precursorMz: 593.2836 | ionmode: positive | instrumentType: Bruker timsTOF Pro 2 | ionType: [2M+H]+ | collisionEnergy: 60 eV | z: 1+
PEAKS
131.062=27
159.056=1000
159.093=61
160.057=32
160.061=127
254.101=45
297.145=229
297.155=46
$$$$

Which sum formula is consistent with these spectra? C15H16N6O. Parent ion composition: C30H33N12O2+. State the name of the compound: 3-methyl-7-{5-methylimidazo[1,2-a]pyridine-2-carbonyl}-5H,6H,7H,8H-[1,2,4]triazolo[4,3-a]pyrazine. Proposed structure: Cc1nnc2n1CCN(C(=O)c1cn3c(C)cccc3n1)C2.
